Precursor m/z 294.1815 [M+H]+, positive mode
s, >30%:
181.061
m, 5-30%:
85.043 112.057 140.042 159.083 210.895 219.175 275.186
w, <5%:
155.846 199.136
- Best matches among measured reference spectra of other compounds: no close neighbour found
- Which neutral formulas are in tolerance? C15H23N3O3 (+1.0 ppm), C12H24FN3O4 (-2.9 ppm), C14H28ClNO3 (-5.3 ppm), C8H20FN9O2 (+6.2 ppm), C15H26ClF2N (+7.0 ppm); 13 CHNOPSFCl formulas within 10 ppm
- Determine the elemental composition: C15H23N3O3
- Top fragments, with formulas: 181.061 C8H9N2O3+
- how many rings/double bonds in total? 6
- What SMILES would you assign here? CN(C)CCN(C(=O)c1coc(C(N)=O)c1)C1CCCC1
- Which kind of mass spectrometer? Bruker timsTOF Pro 2
- Collision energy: 20/40/60 eV combined
- Collision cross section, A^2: 243.8
